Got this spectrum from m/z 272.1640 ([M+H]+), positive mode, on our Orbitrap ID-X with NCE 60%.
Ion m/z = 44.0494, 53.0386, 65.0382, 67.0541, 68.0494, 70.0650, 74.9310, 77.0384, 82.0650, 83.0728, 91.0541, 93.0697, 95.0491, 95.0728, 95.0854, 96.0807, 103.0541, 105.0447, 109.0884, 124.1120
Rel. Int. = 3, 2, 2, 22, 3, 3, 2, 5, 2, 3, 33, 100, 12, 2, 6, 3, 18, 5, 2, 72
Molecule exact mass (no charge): 271.1572. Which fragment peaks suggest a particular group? 77.0384 = phenyl; 70.0650 = pyrrolinium (proline/pyrrolidine immonium). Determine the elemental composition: C17H21NO2. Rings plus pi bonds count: 8. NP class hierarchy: Alkaloids; Ornithine alkaloids. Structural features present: ester, tertiary amine, benzene ring, piperidine, pyrrolidine. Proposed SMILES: C=C(C(=O)OC1CC2CCC(C1)N2C)c1ccccc1. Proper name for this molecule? Atropamine (Apoatropin). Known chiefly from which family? Solanaceae.
